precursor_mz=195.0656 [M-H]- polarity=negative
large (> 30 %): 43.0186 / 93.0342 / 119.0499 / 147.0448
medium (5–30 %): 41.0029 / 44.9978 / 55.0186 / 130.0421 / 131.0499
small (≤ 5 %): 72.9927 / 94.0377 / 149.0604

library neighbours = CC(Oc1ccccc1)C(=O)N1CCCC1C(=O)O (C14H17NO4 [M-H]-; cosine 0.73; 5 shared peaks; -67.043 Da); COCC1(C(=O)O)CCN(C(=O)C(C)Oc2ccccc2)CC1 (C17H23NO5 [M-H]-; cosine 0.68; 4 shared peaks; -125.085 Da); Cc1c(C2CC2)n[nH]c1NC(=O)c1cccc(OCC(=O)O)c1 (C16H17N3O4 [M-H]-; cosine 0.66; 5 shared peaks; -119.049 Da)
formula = C10H12O4
fragments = 119.0499 C8H7O-; 93.0342 C6H5O-; 43.0186 C2H3O-
smiles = O=C(O)C(O)CCc1ccc(O)cc1
instrument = Orbitrap ID-X
collision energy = NCE 60
